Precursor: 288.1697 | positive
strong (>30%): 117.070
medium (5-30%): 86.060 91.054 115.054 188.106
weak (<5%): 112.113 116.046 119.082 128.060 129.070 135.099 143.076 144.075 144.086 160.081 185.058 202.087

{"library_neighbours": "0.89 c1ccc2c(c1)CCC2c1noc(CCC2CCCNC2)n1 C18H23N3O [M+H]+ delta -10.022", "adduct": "[M+H]+", "formula": "C16H21N3O2", "diagnostic_ions": "91.054 = benzyl/tropylium", "groups": "amide, primary amine, benzene ring", "smiles": "Cc1noc(C)c1N(C)C(=O)CCC(N)c1ccccc1", "instrument": "Bruker timsTOF Pro 2", "collision_energy": "40 eV", "ccs": "171.8"}
